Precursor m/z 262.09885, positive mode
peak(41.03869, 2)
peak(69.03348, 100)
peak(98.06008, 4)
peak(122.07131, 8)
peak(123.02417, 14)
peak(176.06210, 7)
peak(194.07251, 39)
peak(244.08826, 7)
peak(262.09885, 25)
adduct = [M+H]+
neutral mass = 261.0914
formula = C13H12FN3O2
fragments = 244.08826 C13H11FN3O+, 194.07251 C9H9FN3O+, 176.06210 C9H7FN3+, 122.07131 C6H8N3+, 69.03348 C4H5O+
smiles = n1c(CNC(=O)C2CC2)noc1-c1ccc(F)cc1
instrument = Orbitrap ID-X
collision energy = 15% (normalized)
